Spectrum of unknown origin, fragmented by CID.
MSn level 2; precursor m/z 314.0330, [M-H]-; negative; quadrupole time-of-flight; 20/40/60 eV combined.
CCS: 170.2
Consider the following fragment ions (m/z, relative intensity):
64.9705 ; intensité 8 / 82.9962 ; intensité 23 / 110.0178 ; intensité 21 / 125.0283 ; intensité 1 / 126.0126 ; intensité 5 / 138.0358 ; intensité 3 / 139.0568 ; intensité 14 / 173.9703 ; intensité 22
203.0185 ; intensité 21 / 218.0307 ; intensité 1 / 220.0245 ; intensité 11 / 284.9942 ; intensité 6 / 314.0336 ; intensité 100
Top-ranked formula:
C13H14FNO3S2
What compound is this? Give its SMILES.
CCOc1cc(S(=O)(=O)NCc2cccs2)ccc1F
